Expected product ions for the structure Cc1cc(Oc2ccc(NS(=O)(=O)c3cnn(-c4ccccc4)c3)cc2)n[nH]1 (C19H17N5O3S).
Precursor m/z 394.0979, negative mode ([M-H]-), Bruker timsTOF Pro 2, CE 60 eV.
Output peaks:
strong (>30%): 141.046 [C9H5N2-] 143.062 [C9H7N2-]
medium (5-30%): 92.051 [C6H6N-] 96.033
weak (<5%): 207.093 116.050 97.042 [C4H5N2O-] 221.073 115.043
Ion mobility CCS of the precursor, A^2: 199.7
